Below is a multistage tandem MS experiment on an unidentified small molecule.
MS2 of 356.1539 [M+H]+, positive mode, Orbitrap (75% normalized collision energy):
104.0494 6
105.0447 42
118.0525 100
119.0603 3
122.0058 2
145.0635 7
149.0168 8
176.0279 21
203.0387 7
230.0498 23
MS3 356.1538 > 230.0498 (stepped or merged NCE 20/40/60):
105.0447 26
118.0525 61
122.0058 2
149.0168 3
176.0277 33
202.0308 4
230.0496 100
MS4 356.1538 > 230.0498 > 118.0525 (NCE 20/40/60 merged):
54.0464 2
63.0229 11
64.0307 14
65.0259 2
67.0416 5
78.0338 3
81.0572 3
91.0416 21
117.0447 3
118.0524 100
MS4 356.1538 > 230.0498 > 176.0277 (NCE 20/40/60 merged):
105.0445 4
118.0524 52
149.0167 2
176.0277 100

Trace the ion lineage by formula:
C18H22N5OS+ -(C8H14O)-> C10H8N5S+ -(C2H2N2)-> C8H6N3S+
Formula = C18H21N5OS
Smiles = c1cncc(-c2cn3nc(N4CCOC5(CCCCC5)C4)sc3n2)c1
